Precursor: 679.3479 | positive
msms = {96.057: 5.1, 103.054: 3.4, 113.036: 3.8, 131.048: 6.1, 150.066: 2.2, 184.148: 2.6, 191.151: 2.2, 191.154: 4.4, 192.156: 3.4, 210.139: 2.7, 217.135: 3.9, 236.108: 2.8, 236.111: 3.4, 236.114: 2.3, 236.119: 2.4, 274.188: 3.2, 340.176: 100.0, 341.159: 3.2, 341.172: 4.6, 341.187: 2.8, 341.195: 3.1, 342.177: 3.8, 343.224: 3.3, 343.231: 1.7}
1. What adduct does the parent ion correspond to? [2M+H]+
2. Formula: C18H21N5O2
3. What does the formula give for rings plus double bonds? 11
4. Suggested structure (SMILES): O=C1CC(c2ccccc2)N(C(=O)C2CCc3nncn3C2)CCN1
5. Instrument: Bruker timsTOF Pro 2
6. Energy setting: 60 eV
7. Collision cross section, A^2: 258.8
